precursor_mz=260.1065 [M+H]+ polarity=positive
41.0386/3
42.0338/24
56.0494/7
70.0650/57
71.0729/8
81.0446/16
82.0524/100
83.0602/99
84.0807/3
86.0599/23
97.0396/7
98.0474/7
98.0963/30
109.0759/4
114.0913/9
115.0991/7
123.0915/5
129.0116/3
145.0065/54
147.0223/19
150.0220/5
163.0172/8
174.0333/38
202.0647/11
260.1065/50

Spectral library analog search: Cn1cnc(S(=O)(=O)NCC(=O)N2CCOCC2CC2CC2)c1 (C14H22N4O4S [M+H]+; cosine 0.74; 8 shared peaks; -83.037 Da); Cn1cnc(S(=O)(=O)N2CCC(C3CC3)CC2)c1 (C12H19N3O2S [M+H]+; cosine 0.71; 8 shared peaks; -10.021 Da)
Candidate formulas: C10H17N3O3S (+0.6 ppm), C18H13NO (-1.9 ppm), C13H13F4N (+3.1 ppm); 12 CHNOPSFCl formulas within 5 ppm
What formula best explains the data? C10H17N3O3S
Precursor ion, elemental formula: C10H18N3O3S+
Annotation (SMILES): CC1CN(S(=O)(=O)c2cn(C)cn2)CCCO1
Which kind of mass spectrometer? Orbitrap ID-X
CE: 45% (normalized)
